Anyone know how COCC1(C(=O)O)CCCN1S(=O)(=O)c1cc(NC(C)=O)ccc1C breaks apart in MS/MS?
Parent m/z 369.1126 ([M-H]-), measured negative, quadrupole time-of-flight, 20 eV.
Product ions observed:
Tall (over 30%): [212.039 293.097 369.114]
Medium (5 to 30%): [147.069 148.077 211.031 251.087]
Short (up to 5%): [214.036]
CCS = 179.5
